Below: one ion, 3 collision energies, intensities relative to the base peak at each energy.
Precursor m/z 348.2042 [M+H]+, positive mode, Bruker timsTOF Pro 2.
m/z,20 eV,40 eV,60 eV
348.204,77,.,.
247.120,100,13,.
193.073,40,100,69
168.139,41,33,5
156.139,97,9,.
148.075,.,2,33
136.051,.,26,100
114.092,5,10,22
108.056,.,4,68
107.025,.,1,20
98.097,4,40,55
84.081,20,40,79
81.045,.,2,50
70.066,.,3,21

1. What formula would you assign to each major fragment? 247.120 C12H15N4O2+; 193.073 C8H9N4O2+; 168.139 C10H18NO+; 156.139 C9H18NO+; 114.092 C6H12NO+; 98.097 C6H12N+; 84.081 C5H10N+; 70.066 C4H8N+
2. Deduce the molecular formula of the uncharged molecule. C17H25N5O3
3. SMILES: Cn1c(=O)c2nc(CN3CCCC(OCC4CC4)C3)[nH]c2n(C)c1=O
